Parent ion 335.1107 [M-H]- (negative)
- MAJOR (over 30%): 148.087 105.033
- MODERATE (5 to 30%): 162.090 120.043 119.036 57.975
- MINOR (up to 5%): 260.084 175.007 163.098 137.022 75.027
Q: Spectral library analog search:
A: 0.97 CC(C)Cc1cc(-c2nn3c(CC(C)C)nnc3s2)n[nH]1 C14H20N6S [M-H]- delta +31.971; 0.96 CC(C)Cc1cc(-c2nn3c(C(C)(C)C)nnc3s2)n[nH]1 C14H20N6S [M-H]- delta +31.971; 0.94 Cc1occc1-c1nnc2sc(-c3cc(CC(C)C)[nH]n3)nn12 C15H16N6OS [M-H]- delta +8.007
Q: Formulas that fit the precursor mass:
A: C12H24Cl2F2N2O2 (-0.9 ppm), C15H19F3O5 (-1.4 ppm), C19H14F2N4 (-2.0 ppm), C12H20N2O9 (+3.3 ppm), C14H20N6S2 (-3.3 ppm); 34 CHNOPSFCl formulas within 5 ppm
Q: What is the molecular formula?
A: C14H20N6S2
Q: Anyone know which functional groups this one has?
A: thioether; pyrazole
Q: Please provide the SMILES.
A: CC(C)Cc1cc(-c2nn3c(CSC(C)C)nnc3s2)n[nH]1
Q: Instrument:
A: Orbitrap ID-X
Q: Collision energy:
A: 60% (normalized)
